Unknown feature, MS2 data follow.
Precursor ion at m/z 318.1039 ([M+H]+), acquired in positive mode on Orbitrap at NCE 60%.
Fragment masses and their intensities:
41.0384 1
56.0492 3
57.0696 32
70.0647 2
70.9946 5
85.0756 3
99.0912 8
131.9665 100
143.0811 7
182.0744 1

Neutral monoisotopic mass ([M+H]+): 318.1039 - 1.0073 = 317.0966 Da
Mass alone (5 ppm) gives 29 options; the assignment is C13H20ClN3O2S, error +0.5 ppm, RDBE 5.
Interpretation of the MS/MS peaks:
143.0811 C6H11N2O2+, loss of C7H10ClNS
131.9665 C4H3ClNS+, loss of C9H18N2O2
99.0912 C5H11N2+, loss of C8H10ClNO2S
57.0696 C4H9+, loss of C9H12ClN3O2S; butyl cation
Possible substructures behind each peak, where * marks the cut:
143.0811 *CN1CCN(C(=O)O*)CC1
131.9665 *Cc1cnc(Cl)s1
99.0912 *CN1CCN(*)CC1
57.0696 *C(C)(C)C
Record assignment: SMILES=n1cc(CN2CCN(C(=O)OC(C)(C)C)CC2)sc1Cl; formula=C13H20ClN3O2S
